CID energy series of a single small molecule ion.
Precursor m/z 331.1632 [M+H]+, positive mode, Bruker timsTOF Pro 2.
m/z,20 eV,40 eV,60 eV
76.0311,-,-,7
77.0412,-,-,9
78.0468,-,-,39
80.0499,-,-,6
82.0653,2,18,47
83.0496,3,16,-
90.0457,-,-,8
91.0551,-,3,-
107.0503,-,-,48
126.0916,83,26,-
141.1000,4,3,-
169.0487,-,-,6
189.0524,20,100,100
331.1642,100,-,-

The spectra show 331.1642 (C16H22F3N2O2+) as the strongest signal at low energy, with 189.0524 (C9H8F3O+) taking its place at high energy.
FRAGMENTS: 189.0524 C9H8F3O+, 126.0916 C7H12NO+, 83.0496 C5H7O+, 82.0653 C5H8N+, 78.0468 C6H6+
FORMULA: C16H21F3N2O2
SMILES: O=C(CC1CCNCC1)NCc1ccc(OCC(F)(F)F)cc1
